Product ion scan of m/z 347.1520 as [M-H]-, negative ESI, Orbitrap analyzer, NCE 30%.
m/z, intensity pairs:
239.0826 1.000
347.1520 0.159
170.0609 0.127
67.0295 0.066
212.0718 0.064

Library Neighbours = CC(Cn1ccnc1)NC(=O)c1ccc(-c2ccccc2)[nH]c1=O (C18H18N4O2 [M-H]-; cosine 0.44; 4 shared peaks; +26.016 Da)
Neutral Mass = 348.1586
Candidate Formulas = C14H25ClF4N2O (+0.4 ppm), C12H22ClFN8O (+1.0 ppm), C20H20N4O2 (+1.9 ppm), C12H21F5N4O2 (+2.3 ppm), C19H25ClN2O2 (-3.4 ppm); 32 CHNOPSFCl formulas within 5 ppm
Formula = C20H20N4O2
Fragments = 239.0826 C14H11N2O2-; 212.0718 C13H10NO2-; 170.0609 C11H8NO-; 67.0295 C3H3N2-
Smiles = c1cncc(Oc2ccc(C(=O)NC3CC(Cn4cccn4)C3)cc2)c1
